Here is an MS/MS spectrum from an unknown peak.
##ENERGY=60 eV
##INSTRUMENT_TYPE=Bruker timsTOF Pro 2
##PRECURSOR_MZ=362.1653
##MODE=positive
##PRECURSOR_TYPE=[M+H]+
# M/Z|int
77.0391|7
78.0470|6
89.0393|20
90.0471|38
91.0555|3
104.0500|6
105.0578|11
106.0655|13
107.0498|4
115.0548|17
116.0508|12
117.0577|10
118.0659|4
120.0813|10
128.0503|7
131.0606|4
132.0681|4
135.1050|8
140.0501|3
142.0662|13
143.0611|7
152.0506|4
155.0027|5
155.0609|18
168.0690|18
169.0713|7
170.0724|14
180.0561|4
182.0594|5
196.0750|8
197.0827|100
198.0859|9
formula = C17H23N5O2S
smiles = CN(C)Cc1ccc(S(=O)(=O)Nc2nn(C(C)(C)C)cc2C#N)cc1
